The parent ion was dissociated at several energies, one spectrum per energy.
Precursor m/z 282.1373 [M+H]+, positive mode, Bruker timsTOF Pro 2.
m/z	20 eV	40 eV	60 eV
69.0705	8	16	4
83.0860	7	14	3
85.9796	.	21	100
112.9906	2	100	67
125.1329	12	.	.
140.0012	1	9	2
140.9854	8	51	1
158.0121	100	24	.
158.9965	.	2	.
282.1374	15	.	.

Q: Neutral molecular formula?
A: C14H20ClN3O
Q: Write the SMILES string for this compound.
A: CC1CC(C)(C)CCC1NC(=O)c1ncncc1Cl
Q: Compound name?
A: 5-chloro-N-(2,4,4-trimethylcyclohexyl)pyrimidine-4-carboxamide
